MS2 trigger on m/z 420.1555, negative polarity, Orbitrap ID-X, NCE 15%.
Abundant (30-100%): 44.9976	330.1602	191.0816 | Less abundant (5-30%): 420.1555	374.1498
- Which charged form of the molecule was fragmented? [M+HCOO]-
- Monoisotopic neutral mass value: 375.1583
- State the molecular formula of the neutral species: C22H21N3O3
- Moieties: urea, carbamate, benzene ring
- What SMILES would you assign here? O=C(NCc1cccc2ccccc12)NCC1CN(c2ccccc2)C(=O)O1
